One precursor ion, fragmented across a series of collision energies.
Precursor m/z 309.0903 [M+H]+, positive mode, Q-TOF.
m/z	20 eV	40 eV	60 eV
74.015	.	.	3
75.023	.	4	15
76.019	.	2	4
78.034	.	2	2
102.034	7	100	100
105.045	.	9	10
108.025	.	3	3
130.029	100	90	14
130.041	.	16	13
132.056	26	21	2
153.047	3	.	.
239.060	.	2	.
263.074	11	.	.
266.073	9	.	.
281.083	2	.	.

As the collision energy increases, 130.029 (C8H4NO+) gives way to 102.034 (C7H4N+) as the dominant ion.
Fragments: 130.029 C8H4NO+, 102.034 C7H4N+, 75.023 C6H3+
Formula: C15H9FN6O
Smiles: c1(-n2cnnn2)ccc(F)c(NC(=O)c2ccc(C#N)cc2)c1
Name: 4-cyano-N-[2-fluoro-5-(1H-1,2,3,4-tetrazol-1-yl)phenyl]benzamide
